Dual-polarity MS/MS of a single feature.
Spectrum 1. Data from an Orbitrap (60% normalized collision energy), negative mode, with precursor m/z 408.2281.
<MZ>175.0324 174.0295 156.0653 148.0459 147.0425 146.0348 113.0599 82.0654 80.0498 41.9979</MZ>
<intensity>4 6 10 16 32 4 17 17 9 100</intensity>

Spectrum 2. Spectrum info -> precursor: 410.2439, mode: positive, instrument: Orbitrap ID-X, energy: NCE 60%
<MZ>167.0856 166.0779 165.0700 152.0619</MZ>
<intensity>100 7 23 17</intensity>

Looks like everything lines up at 409.2354 from 408.2281 as [M-H]-; 409.2366 from 410.2439 as [M+H]+ neutral.
{"formula": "C24H31N3O3", "fragments": "from the [M-H]- precursor, 156.0653 C7H10NO3-, 113.0599 C6H9O2-, 82.0654 C5H8N-, 80.0498 C5H6N-, 41.9979 CNO-", "smiles": "N1(C(=O)NC(C(=O)O)C(C)CC)CCN(C(c2ccccc2)c2ccccc2)CC1"}
